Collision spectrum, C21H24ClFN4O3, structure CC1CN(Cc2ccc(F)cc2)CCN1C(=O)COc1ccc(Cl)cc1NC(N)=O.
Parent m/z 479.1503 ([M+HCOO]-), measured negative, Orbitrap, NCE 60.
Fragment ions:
154.006 100
270.052 97
140.998 83
182.001 56
126.011 51
41.998 26 CNO-
253.050 11 C10H10ClN4O2-
44.998 11
151.991 5 C7H3ClNO-
164.998 5
252.042 3
